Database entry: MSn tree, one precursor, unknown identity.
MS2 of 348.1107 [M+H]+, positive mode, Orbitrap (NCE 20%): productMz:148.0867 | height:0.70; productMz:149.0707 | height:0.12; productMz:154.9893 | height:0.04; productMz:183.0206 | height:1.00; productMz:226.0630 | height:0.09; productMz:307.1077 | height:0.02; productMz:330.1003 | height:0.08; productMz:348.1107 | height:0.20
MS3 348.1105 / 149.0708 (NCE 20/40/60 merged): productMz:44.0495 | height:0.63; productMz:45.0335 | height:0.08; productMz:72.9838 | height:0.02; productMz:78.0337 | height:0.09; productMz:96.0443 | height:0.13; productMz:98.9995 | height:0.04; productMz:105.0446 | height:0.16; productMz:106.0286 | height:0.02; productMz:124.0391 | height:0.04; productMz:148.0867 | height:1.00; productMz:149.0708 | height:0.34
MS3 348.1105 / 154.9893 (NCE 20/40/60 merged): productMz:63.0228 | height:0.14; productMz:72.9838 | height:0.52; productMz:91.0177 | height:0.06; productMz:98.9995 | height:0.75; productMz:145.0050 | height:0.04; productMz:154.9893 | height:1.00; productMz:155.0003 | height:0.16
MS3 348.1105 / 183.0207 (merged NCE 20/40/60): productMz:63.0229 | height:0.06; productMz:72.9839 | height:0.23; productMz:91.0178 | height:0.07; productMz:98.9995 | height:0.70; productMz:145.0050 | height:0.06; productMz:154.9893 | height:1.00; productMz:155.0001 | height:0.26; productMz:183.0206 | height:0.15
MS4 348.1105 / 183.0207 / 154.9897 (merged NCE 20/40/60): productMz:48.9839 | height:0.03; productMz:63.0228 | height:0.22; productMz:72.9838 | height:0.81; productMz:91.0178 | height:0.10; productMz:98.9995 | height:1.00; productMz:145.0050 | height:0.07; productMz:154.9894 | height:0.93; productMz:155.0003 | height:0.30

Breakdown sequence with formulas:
C17H19ClN3O3+, minus C9H10ClNO2 gives C8H9N2O+
C17H19ClN3O3+, minus C10H15N3O gives C7H4ClO2+
C17H19ClN3O3+, minus C8H11N3O gives C9H8ClO2+, minus C2H4 gives C7H4ClO2+
Which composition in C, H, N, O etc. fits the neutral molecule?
C17H18ClN3O3
Q: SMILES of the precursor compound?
CCOc1ccc(C(=O)NCCNC(=O)c2ccccn2)cc1Cl
